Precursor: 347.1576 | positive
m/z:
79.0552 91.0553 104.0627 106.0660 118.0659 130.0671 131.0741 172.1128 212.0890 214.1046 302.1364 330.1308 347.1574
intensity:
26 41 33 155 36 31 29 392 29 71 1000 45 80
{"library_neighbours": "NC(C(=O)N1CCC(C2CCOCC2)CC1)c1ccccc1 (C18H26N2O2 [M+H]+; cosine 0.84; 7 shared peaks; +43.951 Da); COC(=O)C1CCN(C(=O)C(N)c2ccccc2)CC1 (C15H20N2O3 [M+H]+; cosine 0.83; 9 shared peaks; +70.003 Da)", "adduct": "[M+H]+", "formula": "C19H20F2N2O2", "precursor_ion": "C19H21F2N2O2+", "smiles": "NC(C(=O)N1CCC(Oc2ccc(F)cc2F)CC1)c1ccccc1", "name": "2-amino-1-[4-(2,4-difluorophenoxy)piperidin-1-yl]-2-phenylethan-1-one", "instrument": "Bruker timsTOF Pro 2", "collision_energy": "stepped 20/40/60 eV", "ccs": "181.6"}
